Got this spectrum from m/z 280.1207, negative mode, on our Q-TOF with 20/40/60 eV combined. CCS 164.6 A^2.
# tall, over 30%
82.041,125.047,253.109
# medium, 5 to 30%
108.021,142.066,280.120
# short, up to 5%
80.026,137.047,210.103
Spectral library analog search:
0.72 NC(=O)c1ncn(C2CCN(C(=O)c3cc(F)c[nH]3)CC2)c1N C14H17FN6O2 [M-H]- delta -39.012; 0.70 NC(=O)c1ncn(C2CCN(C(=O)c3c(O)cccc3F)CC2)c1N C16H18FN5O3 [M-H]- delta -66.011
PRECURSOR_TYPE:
[M-H]-
Uncharged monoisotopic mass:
281.1277
Which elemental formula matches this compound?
C15H15N5O
So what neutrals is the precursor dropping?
CHN (hydrogen cyanide) to 253.109
Structure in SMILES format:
C(C(=O)N1CC(C#N)C(c2ccccc2)C1)c1nc[nH]n1
